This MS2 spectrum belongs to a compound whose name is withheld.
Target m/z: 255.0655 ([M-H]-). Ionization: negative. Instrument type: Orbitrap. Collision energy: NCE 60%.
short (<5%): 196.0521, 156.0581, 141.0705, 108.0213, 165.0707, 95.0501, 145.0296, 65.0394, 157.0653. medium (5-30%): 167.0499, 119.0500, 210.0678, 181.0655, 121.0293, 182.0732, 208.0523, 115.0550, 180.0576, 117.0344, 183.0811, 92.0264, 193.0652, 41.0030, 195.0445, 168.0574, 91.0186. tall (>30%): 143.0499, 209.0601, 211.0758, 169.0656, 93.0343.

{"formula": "C15H12O4", "smiles": "O=C1OC(c2ccc(O)cc2)Cc2cccc(O)c21", "name": "Hydrangenol", "main_genus": "Hydrangea"}
